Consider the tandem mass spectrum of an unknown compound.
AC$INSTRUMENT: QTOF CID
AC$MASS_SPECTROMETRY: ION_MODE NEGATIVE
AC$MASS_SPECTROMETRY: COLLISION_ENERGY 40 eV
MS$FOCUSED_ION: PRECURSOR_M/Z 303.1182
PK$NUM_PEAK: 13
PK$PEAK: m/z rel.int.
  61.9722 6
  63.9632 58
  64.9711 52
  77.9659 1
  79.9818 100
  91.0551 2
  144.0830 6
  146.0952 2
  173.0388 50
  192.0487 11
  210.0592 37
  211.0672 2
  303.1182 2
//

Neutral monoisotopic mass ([M-H]-): 303.1182 + 1.0073 = 304.1255 Da
How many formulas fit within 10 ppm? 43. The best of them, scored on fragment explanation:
C13H21FN2O3S -0.7 ppm, 99%
C7H22FN6O2PS +2.7 ppm, 99%
C16H20N2O2S +3.0 ppm, 99%
C13H24N2O2S2 -8.0 ppm, 94%
Tied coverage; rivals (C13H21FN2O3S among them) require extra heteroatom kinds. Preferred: C16H20N2O2S, +3.0 ppm, RDBE 8.
Main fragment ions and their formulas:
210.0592 C10H12NO2S-, loss of C6H7N
192.0487 C10H10NOS-, loss of C6H9NO
173.0388 C6H9N2O2S-, loss of C10H10
144.0830 C10H10N-, loss of C6H9NO2S
79.9818 H2NO2S-, loss of C16H17N
64.9711 HO2S-, loss of C16H18N2
63.9632 O2S-, loss of C16H19N2
61.9722 NOS-, loss of C16H19NO
Fragment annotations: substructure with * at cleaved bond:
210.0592 *S(=O)(=O)NC1CCCc2ccccc21
173.0388 *NS(=O)(=O)C1CCC(C#N)C1
144.0830 *NC1CCCc2ccccc21
79.9818 *NS(*)(=O)=O
The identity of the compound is N#CC1CCC(S(=O)(=O)NC2CCCc3ccccc32)C1, formula C16H20N2O2S.
